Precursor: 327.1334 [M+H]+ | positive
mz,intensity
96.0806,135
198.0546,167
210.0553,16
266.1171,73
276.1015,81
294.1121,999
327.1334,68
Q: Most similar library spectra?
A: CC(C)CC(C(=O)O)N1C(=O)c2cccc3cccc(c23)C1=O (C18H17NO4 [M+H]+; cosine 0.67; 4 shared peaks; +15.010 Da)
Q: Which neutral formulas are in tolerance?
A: C10H22N4O6S (+0.4 ppm), C18H18N2O4 (-1.6 ppm), C9H17F3N8S (+3.8 ppm), C17H21F2O2P (+4.3 ppm), C12H24Cl2N4O2 (-4.6 ppm); 27 CHNOPSFCl formulas within 5 ppm
Q: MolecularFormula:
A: C18H18N2O4
Q: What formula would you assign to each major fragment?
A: 294.1121 C18H16NO3+; 276.1015 C18H14NO2+; 266.1171 C17H16NO2+; 198.0546 C12H8NO2+; 96.0806 C6H10N+
Q: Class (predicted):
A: Organoheterocyclic compounds > Isoquinolines and derivatives > Isoquinolones and derivatives
Q: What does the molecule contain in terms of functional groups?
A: amide, imide, benzene ring
Q: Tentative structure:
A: O=C(CCCCCN1C(=O)c2cccc3cccc(c23)C1=O)NO
Q: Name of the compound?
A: scriptaid
Q: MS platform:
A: Orbitrap ID-X
Q: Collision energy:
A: NCE 15%
